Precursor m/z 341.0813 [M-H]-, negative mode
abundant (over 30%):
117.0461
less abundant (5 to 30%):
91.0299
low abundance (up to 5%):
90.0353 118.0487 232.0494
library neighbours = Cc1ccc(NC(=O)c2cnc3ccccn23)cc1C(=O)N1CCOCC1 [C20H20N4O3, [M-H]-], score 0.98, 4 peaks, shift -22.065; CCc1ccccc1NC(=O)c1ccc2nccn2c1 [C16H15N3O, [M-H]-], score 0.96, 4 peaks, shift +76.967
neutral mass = 342.0884
candidate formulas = C17H15ClN4O2 (+0.7 ppm), C11H16F6O5 (-4.7 ppm), C17H14N2O6 (+9.9 ppm); 105 CHNOPSFCl formulas within 10 ppm
formula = C17H15ClN4O2
fragments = 117.0461 C7H5N2-
smiles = CN(C)C(=O)c1ccc(NC(=O)c2ccc3nccn3c2)cc1Cl
name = N-[3-chloro-4-(dimethylcarbamoyl)phenyl]imidazo[1,2-a]pyridine-6-carboxamide
instrument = Bruker timsTOF Pro 2
collision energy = 60 eV
ccs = 185.2
